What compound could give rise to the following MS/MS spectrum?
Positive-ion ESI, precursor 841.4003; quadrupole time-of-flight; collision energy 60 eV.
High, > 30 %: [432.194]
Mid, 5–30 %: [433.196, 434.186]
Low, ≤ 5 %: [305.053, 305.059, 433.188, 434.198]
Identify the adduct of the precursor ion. [2M+Na]+
Exact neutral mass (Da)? 409.2035
Which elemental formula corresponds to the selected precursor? C40H62N6NaO8S2+
Label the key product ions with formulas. 305.059 C14H13N2O4S+
What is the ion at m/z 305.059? C14H13N2O4S+
Determine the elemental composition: C20H31N3O4S
Q: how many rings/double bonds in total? 7
Which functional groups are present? sulfonamide, urea, benzene ring, morpholine
2D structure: CC1CCCC(C)N(C(=O)NCc2ccccc2S(=O)(=O)N2CCOCC2)C1
Chemical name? 2,6-dimethyl-N-{[2-(morpholine-4-sulfonyl)phenyl]methyl}azepane-1-carboxamide
